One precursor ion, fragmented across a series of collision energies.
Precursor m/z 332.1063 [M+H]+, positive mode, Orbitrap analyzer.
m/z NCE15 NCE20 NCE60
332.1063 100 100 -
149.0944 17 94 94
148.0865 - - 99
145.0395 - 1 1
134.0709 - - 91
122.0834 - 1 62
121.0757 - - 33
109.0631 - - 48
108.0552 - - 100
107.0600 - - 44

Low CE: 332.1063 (C16H18N3O3S+) most intense. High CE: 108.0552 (C5H6N3+) most intense.
{"fragments": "149.0944 C8H11N3+, 148.0865 C8H10N3+, 134.0709 C7H8N3+, 122.0834 C7H10N2+, 121.0757 C7H9N2+, 109.0631 C5H7N3+, 108.0552 C5H6N3+, 107.0600 C6H7N2+", "formula": "C16H17N3O3S", "smiles": "N(c1cnc(CC2CC2)nc1)S(=O)(=O)c1ccc2c(c1)COC2"}
